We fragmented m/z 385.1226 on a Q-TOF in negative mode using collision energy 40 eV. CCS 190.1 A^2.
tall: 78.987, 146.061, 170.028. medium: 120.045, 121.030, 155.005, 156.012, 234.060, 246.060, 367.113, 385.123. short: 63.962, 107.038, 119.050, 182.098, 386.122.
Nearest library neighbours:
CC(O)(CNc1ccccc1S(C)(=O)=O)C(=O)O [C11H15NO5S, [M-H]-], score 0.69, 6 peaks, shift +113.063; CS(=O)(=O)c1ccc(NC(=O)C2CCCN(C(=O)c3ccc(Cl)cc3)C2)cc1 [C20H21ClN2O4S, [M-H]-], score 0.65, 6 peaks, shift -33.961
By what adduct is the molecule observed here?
[M-H]-
Candidate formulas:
C20H22N2O4S (-0.4 ppm), C11H24FN6O4PS (-0.7 ppm), C11H21F2N6O5P (+5.1 ppm); 140 CHNOPSFCl formulas within 10 ppm
Write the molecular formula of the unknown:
C20H22N2O4S
Assigned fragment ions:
367.113 C20H19N2O3S-; 234.060 C12H12NO2S-; 170.028 C7H8NO2S-; 146.061 C9H8NO-; 78.987 CH3O2S-
Substructures:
amide, sulfone, benzene ring, piperidine
Identify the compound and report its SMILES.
C1CCN(C(=O)c2ccccc2)CC1C(=O)Nc1ccccc1S(C)(=O)=O
